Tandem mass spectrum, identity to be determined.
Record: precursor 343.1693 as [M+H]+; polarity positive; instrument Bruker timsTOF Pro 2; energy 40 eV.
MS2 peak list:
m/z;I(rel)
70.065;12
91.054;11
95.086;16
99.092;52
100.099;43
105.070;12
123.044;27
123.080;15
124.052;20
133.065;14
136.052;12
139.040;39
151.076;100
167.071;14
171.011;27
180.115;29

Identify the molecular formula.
C16H26N2O4S
Top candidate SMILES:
CCOc1cc(S(=O)(=O)N2CCN(C)CC2)c(OCC)cc1C
